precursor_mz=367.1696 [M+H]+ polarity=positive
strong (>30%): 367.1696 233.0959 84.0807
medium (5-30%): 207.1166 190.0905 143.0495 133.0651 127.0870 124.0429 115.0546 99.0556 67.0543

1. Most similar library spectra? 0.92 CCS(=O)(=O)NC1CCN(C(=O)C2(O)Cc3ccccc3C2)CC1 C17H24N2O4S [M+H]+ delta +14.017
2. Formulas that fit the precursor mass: C16H20F2N6O2 (+2.0 ppm), C18H26N2O4S (+2.7 ppm), C16H23FN6OS (-4.1 ppm); 74 CHNOPSFCl formulas within 10 ppm
3. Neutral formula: C18H26N2O4S
4. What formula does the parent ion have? C18H27N2O4S+
5. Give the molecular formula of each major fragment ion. 143.0495 C10H7O+; 127.0870 C6H11N2O+; 84.0807 C5H10N+
6. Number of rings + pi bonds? 7
7. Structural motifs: amide; alcohol; sulfonamide; benzene ring; piperidine
8. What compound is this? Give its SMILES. CCCS(=O)(=O)NC1CCN(C(=O)C2(O)Cc3ccccc3C2)CC1
9. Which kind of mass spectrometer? Bruker timsTOF Pro 2
10. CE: 20/40/60 eV combined
11. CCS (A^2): 189.6
